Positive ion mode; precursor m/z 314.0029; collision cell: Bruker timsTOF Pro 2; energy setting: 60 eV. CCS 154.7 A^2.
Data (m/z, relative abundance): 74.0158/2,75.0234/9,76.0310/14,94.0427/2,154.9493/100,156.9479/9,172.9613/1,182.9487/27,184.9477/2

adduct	[M+H]+
formula	C12H12BrNO4
smiles	C(=O)(O)C1COCCN1C(=O)c1ccccc1Br
